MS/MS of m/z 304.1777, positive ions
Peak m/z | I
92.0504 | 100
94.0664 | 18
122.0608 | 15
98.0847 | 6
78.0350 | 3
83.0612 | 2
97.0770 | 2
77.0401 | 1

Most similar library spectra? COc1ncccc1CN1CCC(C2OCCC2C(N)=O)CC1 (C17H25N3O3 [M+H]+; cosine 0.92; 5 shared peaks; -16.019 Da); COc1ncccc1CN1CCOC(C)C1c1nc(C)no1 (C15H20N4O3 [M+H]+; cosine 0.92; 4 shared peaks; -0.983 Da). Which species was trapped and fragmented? [M+H]+. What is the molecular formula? C15H21N5O2. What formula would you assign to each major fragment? 122.0608 C7H8NO+; 94.0664 C6H8N+; 92.0504 C6H6N+. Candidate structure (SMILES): COc1ncccc1CN1CCN(C)C(c2nc(C)no2)C1. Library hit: 4-[(2-methoxypyridin-3-yl)methyl]-1-methyl-2-(3-methyl-1,2,4-oxadiazol-5-yl)piperazine. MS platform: Bruker timsTOF Pro 2. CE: 60 eV. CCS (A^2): 168.2.
